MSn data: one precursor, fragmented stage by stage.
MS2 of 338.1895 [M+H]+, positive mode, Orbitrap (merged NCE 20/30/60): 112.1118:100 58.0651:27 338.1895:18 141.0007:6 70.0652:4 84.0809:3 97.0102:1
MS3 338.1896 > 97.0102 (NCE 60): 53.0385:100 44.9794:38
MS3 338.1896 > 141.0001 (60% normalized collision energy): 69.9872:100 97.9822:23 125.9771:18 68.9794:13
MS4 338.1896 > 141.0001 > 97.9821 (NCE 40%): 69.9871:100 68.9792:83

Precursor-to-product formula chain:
C17H28N3O2S+ -(C12H23N3O2)-> C5H5S+
C17H28N3O2S+ -(C11H23N3)-> C6H5O2S+ -(C2H3O)-> C4H2OS+
1. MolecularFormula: C17H27N3O2S
2. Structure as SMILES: COc1ccsc1C(=O)N1CCN(CC2CCCCN2C)CC1
